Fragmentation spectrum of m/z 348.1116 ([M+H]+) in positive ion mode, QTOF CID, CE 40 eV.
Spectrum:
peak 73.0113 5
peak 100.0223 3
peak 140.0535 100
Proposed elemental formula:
C13H16F3N5OS
Please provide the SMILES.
n1cc(C)sc1C(C)(C)NC(=O)Nc1cnn(CC(F)(F)F)c1
